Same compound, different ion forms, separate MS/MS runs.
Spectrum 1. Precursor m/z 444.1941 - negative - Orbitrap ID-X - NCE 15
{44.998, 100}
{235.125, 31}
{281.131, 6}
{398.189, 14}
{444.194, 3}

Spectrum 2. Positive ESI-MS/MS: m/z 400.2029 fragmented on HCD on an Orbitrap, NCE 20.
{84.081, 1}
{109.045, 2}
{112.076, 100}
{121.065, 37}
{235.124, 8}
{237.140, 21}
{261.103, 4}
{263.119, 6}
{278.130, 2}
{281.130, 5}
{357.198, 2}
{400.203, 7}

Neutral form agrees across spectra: 399.1959 from 444.1941 as [M+HCOO]-; 399.1956 from 400.2029 as [M+H]+.
Formula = C22H26FN3O3
Fragments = from the [M+H]+ precursor, 263.119 C14H16FN2O2+; 237.140 C13H18FN2O+; 235.124 C13H16FN2O+; 121.065 C8H9O+; 112.076 C6H10NO+
Smiles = COc1cccc(CNC(=O)N2CCC(C(=O)NCc3ccc(F)cc3)CC2)c1
